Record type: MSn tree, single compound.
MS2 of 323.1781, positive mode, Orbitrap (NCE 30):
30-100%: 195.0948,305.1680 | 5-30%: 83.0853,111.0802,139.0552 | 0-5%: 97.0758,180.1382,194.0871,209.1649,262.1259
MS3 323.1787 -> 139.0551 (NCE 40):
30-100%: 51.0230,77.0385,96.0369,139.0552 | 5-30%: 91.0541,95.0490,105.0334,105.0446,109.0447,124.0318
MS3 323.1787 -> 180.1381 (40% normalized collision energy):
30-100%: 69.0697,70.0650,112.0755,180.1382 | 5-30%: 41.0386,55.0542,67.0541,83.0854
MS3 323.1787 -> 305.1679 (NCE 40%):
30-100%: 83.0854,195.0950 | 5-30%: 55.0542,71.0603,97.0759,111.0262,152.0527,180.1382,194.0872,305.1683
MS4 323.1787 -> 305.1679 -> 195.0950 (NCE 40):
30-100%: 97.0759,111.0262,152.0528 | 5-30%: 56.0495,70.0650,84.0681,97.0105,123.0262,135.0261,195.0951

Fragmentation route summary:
C17H27N2O2S+ -(C6H9NOS)-> C11H18NO+
C17H27N2O2S+ -(H2O)-> C17H25N2OS+ -(C7H10O)-> C10H15N2S+
Question: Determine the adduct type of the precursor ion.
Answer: [M+H]+
Question: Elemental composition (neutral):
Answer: C17H26N2O2S
Question: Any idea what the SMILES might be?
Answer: O=C(CC1CCCC1)N1CCN(CC(O)c2cccs2)CC1
